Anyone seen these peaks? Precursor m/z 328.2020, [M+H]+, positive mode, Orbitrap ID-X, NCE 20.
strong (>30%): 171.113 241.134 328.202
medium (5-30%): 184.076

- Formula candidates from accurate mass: C19H25N3O2 (+0.1 ppm), C11H27ClFN7O (-0.7 ppm), C14H28F3N3S (-2.7 ppm), C16H26FN3O3 (-3.4 ppm), C14H25F4N3O (+4.1 ppm); 14 CHNOPSFCl formulas within 5 ppm
- Which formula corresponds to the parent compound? C19H25N3O2
- Exercise: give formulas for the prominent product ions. 241.134 C15H17N2O+, 184.076 C12H10NO+, 171.113 C8H15N2O2+
- What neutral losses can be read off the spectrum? C4H9NO (morpholine) to 241.134
- Output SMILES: C(CCNC(=O)c1cc(-c2ccccc2)cn1C)N1CCOCC1
- Any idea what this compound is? 1-METHYL-N-[3-(MORPHOLIN-4-YL)PROPYL]-4-PHENYL-1H-PYRROLE-2-CARBOXAMIDE
